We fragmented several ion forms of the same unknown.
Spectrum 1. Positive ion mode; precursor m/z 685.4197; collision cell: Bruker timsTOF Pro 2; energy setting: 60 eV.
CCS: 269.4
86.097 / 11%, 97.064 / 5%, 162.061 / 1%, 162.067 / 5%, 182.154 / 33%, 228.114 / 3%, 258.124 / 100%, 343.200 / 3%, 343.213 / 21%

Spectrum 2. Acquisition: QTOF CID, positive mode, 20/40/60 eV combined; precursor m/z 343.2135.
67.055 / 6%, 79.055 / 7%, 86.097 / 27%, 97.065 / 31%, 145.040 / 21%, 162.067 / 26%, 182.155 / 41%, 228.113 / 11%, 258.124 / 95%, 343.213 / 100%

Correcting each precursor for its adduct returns 342.2062 from 685.4197 as [2M+H]+, 342.2062 from 343.2135 as [M+H]+.
Q: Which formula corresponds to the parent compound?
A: C19H26N4O2
Q: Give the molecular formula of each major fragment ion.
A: from the [2M+H]+ precursor, 343.213 C19H27N4O2+; 258.124 C14H16N3O2+; 182.154 C11H20NO+; 162.067 C8H8N3O+; 86.097 C5H12N+
Q: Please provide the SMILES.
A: C(Nc1nc2ccccc2c(=O)[nH]1)C1(N2CCCCC2)CCOCC1
